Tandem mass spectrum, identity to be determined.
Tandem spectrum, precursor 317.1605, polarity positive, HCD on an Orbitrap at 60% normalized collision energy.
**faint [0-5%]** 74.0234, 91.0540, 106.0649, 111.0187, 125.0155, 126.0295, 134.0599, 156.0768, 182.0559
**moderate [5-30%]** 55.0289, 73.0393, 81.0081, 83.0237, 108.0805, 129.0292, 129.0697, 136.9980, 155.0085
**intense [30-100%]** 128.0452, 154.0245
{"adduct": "[M+H]+", "formula": "C16H20N4O3", "smiles": "C(=O)(Nc1ccccc1C)Nc1cnc(OCC)nc1OCC"}
